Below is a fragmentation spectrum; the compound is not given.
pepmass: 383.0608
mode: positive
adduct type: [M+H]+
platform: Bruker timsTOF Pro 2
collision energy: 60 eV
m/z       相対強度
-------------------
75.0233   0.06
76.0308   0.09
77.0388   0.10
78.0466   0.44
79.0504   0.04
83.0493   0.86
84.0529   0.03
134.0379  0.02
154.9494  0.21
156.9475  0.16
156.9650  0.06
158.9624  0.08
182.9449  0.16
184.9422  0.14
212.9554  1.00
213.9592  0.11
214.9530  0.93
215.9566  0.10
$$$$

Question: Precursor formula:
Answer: C16H20BrN2O4+
Question: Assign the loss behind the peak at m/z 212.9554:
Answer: C8H14N2O2
Question: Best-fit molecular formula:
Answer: C16H19BrN2O4
Question: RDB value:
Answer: 8
Question: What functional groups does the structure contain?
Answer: amide; benzene ring; aryl bromide
Question: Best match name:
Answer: N-[(7-bromo-1,3-dioxaindan-5-yl)methyl]-3-[(2-methylcyclopropyl)formamido]propanamide
Question: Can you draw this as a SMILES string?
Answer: CC1CC1C(=O)NCCC(=O)NCc1cc(Br)c2c(c1)OCO2
